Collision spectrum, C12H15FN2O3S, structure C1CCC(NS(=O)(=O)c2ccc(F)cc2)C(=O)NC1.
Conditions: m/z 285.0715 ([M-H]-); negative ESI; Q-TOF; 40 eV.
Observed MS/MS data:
strong (>30%): 174.003 [C6H5FNO2S-] 158.992 [C6H4FO2S-] 95.030 [C6H4F-]
medium (5-30%): 285.071 [C12H14FN2O3S-] 110.041
weak (<5%): 111.024
Ion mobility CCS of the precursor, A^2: 160.9
